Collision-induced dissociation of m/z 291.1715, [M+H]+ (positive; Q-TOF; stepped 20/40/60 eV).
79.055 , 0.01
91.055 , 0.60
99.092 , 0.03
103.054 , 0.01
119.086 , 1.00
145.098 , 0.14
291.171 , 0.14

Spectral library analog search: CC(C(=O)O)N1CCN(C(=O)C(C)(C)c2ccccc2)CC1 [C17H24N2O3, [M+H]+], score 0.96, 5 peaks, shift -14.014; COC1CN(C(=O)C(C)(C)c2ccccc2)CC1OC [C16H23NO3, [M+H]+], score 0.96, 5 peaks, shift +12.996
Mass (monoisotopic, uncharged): 290.1630
Assigned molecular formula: C16H22N2O3
Unsaturation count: 7
Enter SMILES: CC(C)(C(=O)N1CCN(CC(=O)O)CC1)c1ccccc1
